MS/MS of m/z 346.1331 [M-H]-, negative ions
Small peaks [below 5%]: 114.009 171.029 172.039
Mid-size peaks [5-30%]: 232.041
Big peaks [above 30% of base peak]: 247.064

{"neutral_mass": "347.1401", "candidate_formulas": "C18H22ClN3O2 (+0.9 ppm), C14H20F3N5S (+3.5 ppm), C11H19ClFN9O (+5.4 ppm), C24H17N3 (-5.4 ppm), C11H27ClFN5S2 (+6.7 ppm); 63 CHNOPSFCl formulas within 10 ppm", "formula": "C18H22ClN3O2", "groups": "amide, benzene ring, aryl chloride", "smiles": "CN(C(=O)c1cc(Cl)cn1C)c1ccc(C(=O)NC(C)(C)C)cc1", "instrument": "Bruker timsTOF Pro 2", "collision_energy": "40 eV", "ccs": "190.6"}
